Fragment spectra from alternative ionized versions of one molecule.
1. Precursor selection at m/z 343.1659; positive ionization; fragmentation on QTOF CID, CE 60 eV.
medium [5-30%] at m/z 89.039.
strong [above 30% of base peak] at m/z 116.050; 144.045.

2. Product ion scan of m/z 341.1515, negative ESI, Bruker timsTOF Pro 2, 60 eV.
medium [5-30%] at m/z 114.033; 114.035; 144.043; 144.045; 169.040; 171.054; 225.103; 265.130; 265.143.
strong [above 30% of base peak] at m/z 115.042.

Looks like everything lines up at 342.1586 from 343.1659 as [M+H]+, 342.1588 from 341.1515 as [M-H]- neutral.
Top-ranked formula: C19H22N2O4. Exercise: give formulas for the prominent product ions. from the [M-H]- precursor, 225.103 C14H13N2O-, 169.040 C10H5N2O-, 144.045 C9H6NO-, 115.042 C8H5N-, 114.033 C5H6O3-. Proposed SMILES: c1c(C(=O)N2CCC(C3OCCC3C(=O)O)CC2)ccc2[nH]ccc12.
